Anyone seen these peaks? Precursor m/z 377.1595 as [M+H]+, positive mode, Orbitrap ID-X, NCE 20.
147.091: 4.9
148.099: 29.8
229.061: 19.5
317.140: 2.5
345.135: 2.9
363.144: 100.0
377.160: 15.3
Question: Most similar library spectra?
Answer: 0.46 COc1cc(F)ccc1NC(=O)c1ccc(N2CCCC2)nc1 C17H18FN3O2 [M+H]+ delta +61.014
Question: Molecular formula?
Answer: C21H20N4O3
Question: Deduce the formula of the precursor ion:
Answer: C21H21N4O3+
Question: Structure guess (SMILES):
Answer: COC(=O)c1cc(C(=O)N2CCN(C)c3ccccc32)n(-c2ccccc2)n1
